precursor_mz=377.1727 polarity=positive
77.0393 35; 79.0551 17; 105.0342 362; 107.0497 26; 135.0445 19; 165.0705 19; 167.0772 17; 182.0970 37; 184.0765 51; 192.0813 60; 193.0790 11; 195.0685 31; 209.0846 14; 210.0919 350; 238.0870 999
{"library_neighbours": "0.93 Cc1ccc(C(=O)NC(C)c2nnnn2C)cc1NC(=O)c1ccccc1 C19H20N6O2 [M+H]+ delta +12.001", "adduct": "[M+H]+", "formula": "C20H20N6O2", "precursor_ion": "C20H21N6O2+", "diagnostic_ions": "105.0342 = benzoyl, 77.0393 = phenyl", "smiles": "Cc1ccc(C(=O)NCc2nnnn2C2CC2)cc1NC(=O)c1ccccc1", "instrument": "Bruker timsTOF Pro 2", "collision_energy": "40 eV", "ccs": "192.8"}
